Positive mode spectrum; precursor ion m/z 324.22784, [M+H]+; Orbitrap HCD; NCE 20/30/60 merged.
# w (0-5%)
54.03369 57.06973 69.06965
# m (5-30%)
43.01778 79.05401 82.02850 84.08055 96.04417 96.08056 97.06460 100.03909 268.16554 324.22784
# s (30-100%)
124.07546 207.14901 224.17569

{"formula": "C17H29N3O3", "smiles": "CC(C)c1ocnc1CN1CCC(NC(=O)OC(C)(C)C)CC1"}
